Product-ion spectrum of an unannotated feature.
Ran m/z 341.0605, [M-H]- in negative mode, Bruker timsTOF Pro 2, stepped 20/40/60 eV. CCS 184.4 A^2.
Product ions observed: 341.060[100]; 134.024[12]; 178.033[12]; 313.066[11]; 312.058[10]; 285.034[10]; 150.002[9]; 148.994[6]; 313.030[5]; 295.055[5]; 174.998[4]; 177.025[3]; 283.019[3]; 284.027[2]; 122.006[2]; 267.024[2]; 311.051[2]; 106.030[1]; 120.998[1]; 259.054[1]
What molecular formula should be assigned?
C17H14N2O4S
Top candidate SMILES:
O=C1CCSc2ccc(C(=O)Nc3ccc4c(c3)OCO4)cc2N1
